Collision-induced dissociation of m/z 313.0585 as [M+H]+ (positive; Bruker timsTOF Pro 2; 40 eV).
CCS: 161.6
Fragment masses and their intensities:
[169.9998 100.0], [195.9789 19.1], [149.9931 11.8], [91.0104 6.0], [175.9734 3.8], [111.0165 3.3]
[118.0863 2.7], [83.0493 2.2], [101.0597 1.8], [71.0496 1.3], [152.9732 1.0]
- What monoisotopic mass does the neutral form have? 312.0504
- State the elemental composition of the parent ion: C9H12F3N4O3S+
- Major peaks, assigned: 195.9789 C4HF3N3OS+; 149.9931 C3H2F2N3S+
- Assigned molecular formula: C9H11F3N4O3S
- Annotated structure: OCC1(NC(=O)Nc2nnc(C(F)(F)F)s2)CCOC1
